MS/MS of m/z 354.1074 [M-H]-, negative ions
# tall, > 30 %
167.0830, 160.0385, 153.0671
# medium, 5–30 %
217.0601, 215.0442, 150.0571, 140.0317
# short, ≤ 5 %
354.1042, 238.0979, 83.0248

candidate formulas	C8H18ClF4N7O2 (0.0 ppm), C16H16F3N3O3 (+0.8 ppm), C11H14FN9O4 (-1.7 ppm), C15H21ClF3NO3 (-4.3 ppm), C17H23FNO2PS (-6.9 ppm); 87 CHNOPSFCl formulas within 10 ppm
formula	C16H16F3N3O3
fragments	217.0601 C9H8F3N2O-, 215.0442 C9H6F3N2O-, 167.0830 C8H11N2O2-, 160.0385 C7H5F3N-, 153.0671 C7H9N2O2-, 140.0317 C7H4F2N-
smiles	O=C(CN1C(=O)NC2(CCCC2)C1=O)Nc1ccccc1C(F)(F)F
instrument	Bruker timsTOF Pro 2
collision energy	40 eV
ccs	177.5
